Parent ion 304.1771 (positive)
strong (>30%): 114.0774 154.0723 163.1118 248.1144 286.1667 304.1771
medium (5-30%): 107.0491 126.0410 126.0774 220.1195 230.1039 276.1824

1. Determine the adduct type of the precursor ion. [M+H]+
2. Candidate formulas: C7H23ClFN9O (0.0 ppm), C15H21N5O2 (+1.0 ppm), C12H22FN5O3 (-2.8 ppm), C10H22ClN9 (+3.8 ppm); 8 CHNOPSFCl formulas within 5 ppm
3. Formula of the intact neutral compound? C15H21N5O2
4. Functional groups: amide; benzene ring
5. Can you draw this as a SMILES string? CCC(C)c1ccc(OCC(=O)Nc2nnn(CC)n2)cc1
6. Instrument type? Orbitrap ID-X
7. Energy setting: NCE 20%
